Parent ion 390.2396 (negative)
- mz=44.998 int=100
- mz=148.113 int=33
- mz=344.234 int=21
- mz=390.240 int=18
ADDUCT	[M+HCOO]-
CANDIDATE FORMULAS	C20H31N3O2 (-0.7 ppm), C15H32ClN7 (+1.8 ppm), C13H28FN9O (+3.8 ppm), C17H32FN3O3 (-4.0 ppm); 7 CHNOPSFCl formulas within 5 ppm
FORMULA	C20H31N3O2
FRAGMENTS	344.234 C20H30N3O2-, 148.113 C10H14N-
SMILES	CC(C)(C)c1ccc(NC(=O)NCC2(N3CCOCC3)CCC2)cc1
INSTRUMENT	Orbitrap ID-X, MSn scans merged into one pseudo-MS2
COLLISION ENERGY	stepped or merged NCE 15/20/40/60
